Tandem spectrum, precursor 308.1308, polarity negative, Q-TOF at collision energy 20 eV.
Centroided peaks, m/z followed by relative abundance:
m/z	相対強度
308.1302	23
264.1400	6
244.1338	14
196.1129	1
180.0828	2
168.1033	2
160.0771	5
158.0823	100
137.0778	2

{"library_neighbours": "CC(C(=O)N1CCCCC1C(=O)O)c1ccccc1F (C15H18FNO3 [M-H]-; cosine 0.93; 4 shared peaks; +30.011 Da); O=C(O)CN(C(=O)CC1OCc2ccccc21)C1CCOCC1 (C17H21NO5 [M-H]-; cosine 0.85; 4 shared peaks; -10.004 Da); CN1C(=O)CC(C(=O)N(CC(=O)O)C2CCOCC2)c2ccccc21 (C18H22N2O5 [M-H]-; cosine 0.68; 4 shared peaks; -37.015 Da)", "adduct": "[M-H]-", "formula": "C16H20FNO4", "fragments": "264.1400 C15H19FNO2-; 244.1338 C15H18NO2-; 160.0771 C10H10NO-; 158.0823 C7H12NO3-", "groups": "carboxylic acid; amide; benzene ring; aryl fluoride", "smiles": "CC(C(=O)N(CC(=O)O)C1CCOCC1)c1ccccc1F"}
